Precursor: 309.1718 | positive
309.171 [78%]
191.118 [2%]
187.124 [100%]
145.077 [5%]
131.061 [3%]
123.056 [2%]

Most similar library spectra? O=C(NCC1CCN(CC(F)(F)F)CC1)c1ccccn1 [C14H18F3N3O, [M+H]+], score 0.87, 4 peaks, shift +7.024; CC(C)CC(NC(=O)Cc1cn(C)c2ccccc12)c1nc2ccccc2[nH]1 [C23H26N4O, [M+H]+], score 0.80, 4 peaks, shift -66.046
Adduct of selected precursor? [M+H]+
Neutral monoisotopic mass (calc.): 308.1637
Molecular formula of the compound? C18H20N4O
Fragment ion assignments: 187.124 C12H15N2+; 145.077 C9H9N2+; 131.061 C8H7N2+
What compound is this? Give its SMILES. C(C(C)C)C(NC(=O)c1ccccn1)c1nc2ccccc2[nH]1
Instrument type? Bruker timsTOF Pro 2
CE: 20 eV
CCS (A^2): 176.9
